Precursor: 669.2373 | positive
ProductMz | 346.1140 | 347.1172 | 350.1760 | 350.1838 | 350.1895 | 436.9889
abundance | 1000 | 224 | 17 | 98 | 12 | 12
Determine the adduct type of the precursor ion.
[2M+Na]+
Assigned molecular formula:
C16H16F3N3O
Peak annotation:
346.1140 C16H16F3N3NaO+
MS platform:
Bruker timsTOF Pro 2
Collision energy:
20 eV
Collision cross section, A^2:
260.8
